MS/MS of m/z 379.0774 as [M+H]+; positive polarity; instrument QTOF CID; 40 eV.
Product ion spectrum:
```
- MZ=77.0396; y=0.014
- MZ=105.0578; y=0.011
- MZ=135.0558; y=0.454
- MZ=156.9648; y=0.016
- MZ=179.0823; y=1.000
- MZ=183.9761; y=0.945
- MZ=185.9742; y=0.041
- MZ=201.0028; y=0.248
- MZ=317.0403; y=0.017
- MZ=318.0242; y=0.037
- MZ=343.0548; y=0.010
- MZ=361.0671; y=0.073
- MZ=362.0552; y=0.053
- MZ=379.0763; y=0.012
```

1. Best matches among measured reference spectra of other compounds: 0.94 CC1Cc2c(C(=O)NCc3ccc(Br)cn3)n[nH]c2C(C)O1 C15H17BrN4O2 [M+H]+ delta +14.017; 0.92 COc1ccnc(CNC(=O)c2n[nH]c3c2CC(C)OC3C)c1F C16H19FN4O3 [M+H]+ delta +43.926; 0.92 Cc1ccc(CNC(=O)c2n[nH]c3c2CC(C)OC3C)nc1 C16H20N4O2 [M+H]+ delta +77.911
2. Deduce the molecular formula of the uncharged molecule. C16H19BrN4O2
3. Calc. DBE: 9
4. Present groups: amide, pyridine, pyrazole, aryl bromide
5. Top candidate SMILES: [nH]1nc(C(=O)NCc2cc(C)c(Br)cn2)c2c1C(C)OC(C)C2
